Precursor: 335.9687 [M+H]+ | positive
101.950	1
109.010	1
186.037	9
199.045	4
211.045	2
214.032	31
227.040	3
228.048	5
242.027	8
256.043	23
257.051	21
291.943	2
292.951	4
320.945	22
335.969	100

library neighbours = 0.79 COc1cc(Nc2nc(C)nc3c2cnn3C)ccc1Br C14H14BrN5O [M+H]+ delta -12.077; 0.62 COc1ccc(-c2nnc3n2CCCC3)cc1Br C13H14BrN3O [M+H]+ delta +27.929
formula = C14H10BrNO2S
neutral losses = CH3 (a methyl radical) to 320.945, BrH (hydrogen bromide) to 256.043
name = 4-(1,3-benzothiazol-2-yl)-2-bromo-6-methoxyphenol
smiles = COc1cc(-c2nc3ccccc3s2)cc(Br)c1O
instrument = Orbitrap ID-X
collision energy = merged NCE 20/45/60
